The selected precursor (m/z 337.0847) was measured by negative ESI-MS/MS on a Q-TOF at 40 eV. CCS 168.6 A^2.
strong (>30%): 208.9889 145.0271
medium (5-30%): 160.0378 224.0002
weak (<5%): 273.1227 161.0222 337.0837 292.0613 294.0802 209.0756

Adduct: [M-H]-
Neutral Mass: 338.0912
Candidate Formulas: C13H17F3N2O3S (+2.3 ppm), C12H22ClF3O3S (-3.1 ppm), C10H21F2O8P (-6.6 ppm), C17H20Cl2N2O (-9.7 ppm); 97 CHNOPSFCl formulas within 10 ppm
Formula: C13H17F3N2O3S
Fragments: 224.0002 C7H5F3NO2S-, 208.9889 C7H4F3O2S-, 145.0271 C7H4F3-
Smiles: CCC(C)C(NS(=O)(=O)c1cccc(C(F)(F)F)c1)C(N)=O
Name: 3-methyl-2-[3-(trifluoromethyl)benzenesulfonamido]pentanamide
